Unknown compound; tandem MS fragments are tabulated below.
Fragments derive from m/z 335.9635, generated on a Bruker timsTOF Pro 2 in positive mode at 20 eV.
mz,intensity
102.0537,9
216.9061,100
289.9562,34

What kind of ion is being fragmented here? [M+H]+. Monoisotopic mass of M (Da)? 334.9560. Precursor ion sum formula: C11H12BrClNO4+. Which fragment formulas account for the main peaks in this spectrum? 289.9562 C10H10BrClNO2+; 102.0537 C4H8NO2+. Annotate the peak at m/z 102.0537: C4H8NO2+. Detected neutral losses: CH2O2 (formic acid (or H2O + CO)) to 289.9562. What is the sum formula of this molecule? C11H11BrClNO4. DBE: 6. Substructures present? carboxylic acid; amide; alcohol; benzene ring; aryl chloride; aryl bromide. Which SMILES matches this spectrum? CC(O)(CNC(=O)c1ccc(Br)cc1Cl)C(=O)O.
